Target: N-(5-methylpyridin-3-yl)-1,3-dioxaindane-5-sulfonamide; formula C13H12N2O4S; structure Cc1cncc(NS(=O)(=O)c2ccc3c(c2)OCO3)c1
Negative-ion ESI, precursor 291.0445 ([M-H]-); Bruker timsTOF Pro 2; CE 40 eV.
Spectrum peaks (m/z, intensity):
# High [30-100%]
107.062 [C6H7N2-], 106.054 [C6H6N2-], 263.051 [C12H11N2O3S-]
# Mid [5-30%]
93.035 [C6H5O-], 105.047 [C6H5N2-], 198.080, 92.027 [C6H4O-], 121.030 [C7H5O2-]
